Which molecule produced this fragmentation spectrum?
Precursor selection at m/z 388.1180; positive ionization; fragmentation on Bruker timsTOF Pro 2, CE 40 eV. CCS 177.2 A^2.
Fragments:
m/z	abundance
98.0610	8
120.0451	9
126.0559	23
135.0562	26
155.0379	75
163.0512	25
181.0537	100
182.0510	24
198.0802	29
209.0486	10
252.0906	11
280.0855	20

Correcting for [M+H]+, the parent compound comes out at 388.1180 - 1.0073 = 387.1107 Da.
The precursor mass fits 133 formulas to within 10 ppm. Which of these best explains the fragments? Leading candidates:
C13H15F2N7O5 +1.2 ppm, 100%
C16H17N7O3S -1.6 ppm, 100%
C10H16F3N7O6 -1.8 ppm, 100%
C18H18ClN5O3 +2.3 ppm, 100%
Tie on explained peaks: C18H18ClN5O3 vs C13H15F2N7O5. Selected C18H18ClN5O3 at +2.3 ppm, RDBE 12.
Breaking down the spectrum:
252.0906 C12H15ClN3O+, loss of C6H4N2O2
209.0486 C10H10ClN2O+, loss of C8H9N3O2
198.0802 C9H13ClN3+, loss of C9H6N2O3
181.0537 C9H10ClN2+, loss of C9H9N3O3
155.0379 C7H8ClN2+, loss of C11H11N3O3
Assign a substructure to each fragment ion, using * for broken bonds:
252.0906 *CCC(=O)N1CCN(c2ncccc2Cl)CC1
198.0802 *N1CCN(c2ncccc2Cl)CC1
181.0537 *CCN(CC*)c1ncccc1Cl
Answer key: 1-[4-(3-chloropyridin-2-yl)piperazin-1-yl]-3-[3-(furan-3-yl)-1,2,4-oxadiazol-5-yl]propan-1-one (C18H18ClN5O3); SMILES O=C(CCc1nc(-c2ccoc2)no1)N1CCN(c2ncccc2Cl)CC1
